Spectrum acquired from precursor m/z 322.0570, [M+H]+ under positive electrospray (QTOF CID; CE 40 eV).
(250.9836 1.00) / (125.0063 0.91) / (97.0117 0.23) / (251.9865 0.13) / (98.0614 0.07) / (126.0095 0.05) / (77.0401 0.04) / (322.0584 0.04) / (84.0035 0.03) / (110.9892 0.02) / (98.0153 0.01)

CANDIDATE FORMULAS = C15H7N5O4 (-0.2 ppm), C15H15NO3S2 (+1.2 ppm), C9H21Cl2N3OS2 (-1.8 ppm), C11H16Cl2F3NO2 (-4.0 ppm), C11H14F2N3O2PS (-4.7 ppm); 73 CHNOPSFCl formulas within 10 ppm
FORMULA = C15H15NO3S2
FRAGMENTS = 250.9836 C11H7O3S2+, 125.0063 C6H5OS+, 98.0614 C5H8NO+, 97.0117 C5H5S+, 77.0401 C6H5+
DIAGNOSTIC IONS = 77.0401 = phenyl
SMILES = c1ccccc1S(=O)(=O)c1ccc(C(=O)N2CCCC2)s1
